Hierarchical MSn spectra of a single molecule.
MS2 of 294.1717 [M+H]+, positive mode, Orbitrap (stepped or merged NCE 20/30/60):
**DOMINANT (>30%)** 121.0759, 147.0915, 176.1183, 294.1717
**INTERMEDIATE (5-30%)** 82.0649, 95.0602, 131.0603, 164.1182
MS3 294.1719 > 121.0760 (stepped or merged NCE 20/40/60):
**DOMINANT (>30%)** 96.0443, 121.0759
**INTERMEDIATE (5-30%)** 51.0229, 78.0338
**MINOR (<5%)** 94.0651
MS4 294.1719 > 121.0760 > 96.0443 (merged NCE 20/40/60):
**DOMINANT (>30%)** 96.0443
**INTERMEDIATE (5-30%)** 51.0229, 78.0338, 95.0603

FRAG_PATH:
C17H20N5+ -(C10H11N3)-> C7H9N2+
FORMULA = C17H19N5
CLASS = Diazinanes / Piperazines
SMILES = c1ccc(N2CCN(Cc3nc4ccccc4[nH]3)CC2)nc1
